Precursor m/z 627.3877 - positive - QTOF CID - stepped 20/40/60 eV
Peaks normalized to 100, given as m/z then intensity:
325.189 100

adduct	[2M+Na]+
formula	C18H26N2O2
fragments	325.189 C18H26N2NaO2+
